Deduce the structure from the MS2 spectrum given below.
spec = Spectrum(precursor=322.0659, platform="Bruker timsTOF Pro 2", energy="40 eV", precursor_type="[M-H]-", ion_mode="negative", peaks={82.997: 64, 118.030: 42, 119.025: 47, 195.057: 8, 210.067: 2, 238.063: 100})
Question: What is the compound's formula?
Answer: C17H13N3O2S
Question: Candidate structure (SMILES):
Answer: O=C(Nc1cccnc1)c1cccc(NC(=O)c2cccs2)c1
